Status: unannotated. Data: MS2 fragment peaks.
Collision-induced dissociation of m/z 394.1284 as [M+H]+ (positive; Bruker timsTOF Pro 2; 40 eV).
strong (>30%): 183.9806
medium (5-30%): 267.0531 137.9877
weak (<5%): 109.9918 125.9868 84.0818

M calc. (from [M+H]+): 394.1284 - 1.0073 = 393.1211 Da
Elemental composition C17H20ClN5O4 (+1.9 ppm, RDBE 10), picked from 139 formulas within 10 ppm.
Sub-formulas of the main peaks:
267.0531 C12H12ClN2O3+, loss of C5H9N3O
183.9806 C7H3ClNO3+, loss of C10H18N4O
109.9918 C6H3Cl+, loss of C11H18N5O4
Each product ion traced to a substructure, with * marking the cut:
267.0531 *C1CCCCN1C(=O)c1cc(Cl)cc([N+](=O)[O-])c1
183.9806 *C(=O)c1cc(Cl)cc([N+](=O)[O-])c1
109.9918 *c1cc(*)cc(Cl)c1
ID: CN(C)Cc1nnc(C2CCCCN2C(=O)c2cc(Cl)cc([N+](=O)[O-])c2)o1  FORMULA: C17H20ClN5O4
Why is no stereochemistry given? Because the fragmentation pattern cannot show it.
